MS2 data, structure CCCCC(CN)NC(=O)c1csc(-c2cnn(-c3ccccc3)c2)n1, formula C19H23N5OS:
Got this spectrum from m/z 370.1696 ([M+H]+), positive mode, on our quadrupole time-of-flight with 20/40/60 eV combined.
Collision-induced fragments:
(155.0615,3) | (169.0643,15) | (182.0723,36) | (226.0446,16) "C12H8N3S+" | (253.0554,31) "C13H9N4S+" | (254.0400,85) "C13H8N3OS+" | (271.0654,15) "C13H11N4OS+" | (272.0545,8) | (283.0656,3) "C14H11N4OS+" | (352.1603,38) "C19H22N5S+" | (353.1454,100) "C19H21N4OS+" | (370.1706,24) "C19H24N5OS+"
Collision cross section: 202.6
